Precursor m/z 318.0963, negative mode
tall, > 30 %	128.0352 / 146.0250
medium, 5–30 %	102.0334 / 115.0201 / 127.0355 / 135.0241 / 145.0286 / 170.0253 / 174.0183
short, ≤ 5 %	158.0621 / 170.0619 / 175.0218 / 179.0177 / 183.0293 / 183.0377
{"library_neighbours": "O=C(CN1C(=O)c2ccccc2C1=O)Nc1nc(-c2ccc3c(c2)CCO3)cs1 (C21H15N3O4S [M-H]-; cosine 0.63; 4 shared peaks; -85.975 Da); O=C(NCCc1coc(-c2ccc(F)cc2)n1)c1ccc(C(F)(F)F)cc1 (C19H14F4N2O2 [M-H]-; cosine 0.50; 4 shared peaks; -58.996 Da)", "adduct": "[M-H]-", "neutral_mass": "319.1031", "candidate_formulas": "C14H16F3NO4 (+1.4 ppm), C11H21Cl2F2N3O (+1.9 ppm), C12H18F5NOS (+2.0 ppm), C11H23ClFNO4S (+4.8 ppm); 59 CHNOPSFCl formulas within 10 ppm", "formula": "C14H16F3NO4", "smiles": "COC(C(=O)NC1COCC1O)c1ccccc1C(F)(F)F", "instrument": "Bruker timsTOF Pro 2", "collision_energy": "60 eV", "ccs": "166.4"}
